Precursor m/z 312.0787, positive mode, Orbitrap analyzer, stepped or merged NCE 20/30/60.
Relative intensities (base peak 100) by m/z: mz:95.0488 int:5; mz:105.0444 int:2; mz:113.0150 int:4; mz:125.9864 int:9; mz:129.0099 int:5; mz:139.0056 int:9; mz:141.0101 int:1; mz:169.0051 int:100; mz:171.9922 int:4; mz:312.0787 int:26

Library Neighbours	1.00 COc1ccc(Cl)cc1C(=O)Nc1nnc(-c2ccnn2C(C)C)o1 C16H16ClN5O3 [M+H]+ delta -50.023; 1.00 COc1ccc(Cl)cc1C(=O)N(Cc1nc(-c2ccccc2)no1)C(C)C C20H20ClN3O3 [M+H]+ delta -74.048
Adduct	[M+H]+
Candidate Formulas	C18H14ClNO2 (+0.4 ppm), C9H15F5NO3P (+1.5 ppm), C16H10FN3O3 (+2.6 ppm); 28 CHNOPSFCl formulas within 5 ppm
Formula	C18H14ClNO2
Smiles	COc1ccc(Cl)cc1C(=O)Nc1ccc2ccccc2c1
